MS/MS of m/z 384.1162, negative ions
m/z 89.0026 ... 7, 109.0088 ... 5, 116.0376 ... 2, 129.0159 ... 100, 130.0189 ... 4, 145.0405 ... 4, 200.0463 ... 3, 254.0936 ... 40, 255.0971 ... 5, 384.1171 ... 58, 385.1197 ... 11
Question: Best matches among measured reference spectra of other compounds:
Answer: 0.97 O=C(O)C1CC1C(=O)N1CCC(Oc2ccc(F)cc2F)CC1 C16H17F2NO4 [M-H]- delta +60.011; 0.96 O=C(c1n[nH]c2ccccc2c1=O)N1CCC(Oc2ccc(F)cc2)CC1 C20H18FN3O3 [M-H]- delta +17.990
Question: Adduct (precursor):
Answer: [M-H]-
Question: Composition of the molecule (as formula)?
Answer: C20H17F2N3O3
Question: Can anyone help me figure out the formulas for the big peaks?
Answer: 254.0936 C14H12N3O2-, 129.0159 C6H3F2O-, 89.0026 C6HO-
Question: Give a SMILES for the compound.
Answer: O=C(c1n[nH]c2ccccc2c1=O)N1CCC(Oc2ccc(F)cc2F)CC1
Question: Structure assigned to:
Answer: 3-[4-(2,4-difluorophenoxy)piperidine-1-carbonyl]-1,4-dihydrocinnolin-4-one
Question: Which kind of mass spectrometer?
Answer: Bruker timsTOF Pro 2
Question: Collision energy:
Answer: stepped 20/40/60 eV
Question: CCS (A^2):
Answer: 191.7
